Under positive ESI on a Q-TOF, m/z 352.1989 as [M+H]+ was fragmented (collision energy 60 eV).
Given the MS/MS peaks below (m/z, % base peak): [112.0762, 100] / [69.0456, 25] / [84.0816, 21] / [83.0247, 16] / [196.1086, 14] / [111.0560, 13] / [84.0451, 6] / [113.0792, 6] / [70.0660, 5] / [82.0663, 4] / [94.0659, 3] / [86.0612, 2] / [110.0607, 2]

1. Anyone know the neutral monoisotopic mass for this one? 351.1907
2. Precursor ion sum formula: C16H26N5O4+
3. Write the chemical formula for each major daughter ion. 196.1086 C9H14N3O2+, 112.0762 C6H10NO+, 84.0816 C5H10N+, 83.0247 C3H3N2O+, 69.0456 C3H5N2+
4. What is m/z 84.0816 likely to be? C5H10N+
5. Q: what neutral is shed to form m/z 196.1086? C7H12N2O2
6. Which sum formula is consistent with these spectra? C16H25N5O4
7. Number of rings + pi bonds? 7
8. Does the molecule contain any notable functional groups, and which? amide; tertiary amine; piperazine; morpholine
9. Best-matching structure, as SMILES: CC(=O)N1CCN(C(=O)CN2CC(C)OC(c3nc(C)no3)C2)CC1
10. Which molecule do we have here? 1-(4-acetylpiperazin-1-yl)-2-[(2R,6R)-2-methyl-6-(3-methyl-1,2,4-oxadiazol-5-yl)morpholin-4-yl]ethan-1-one
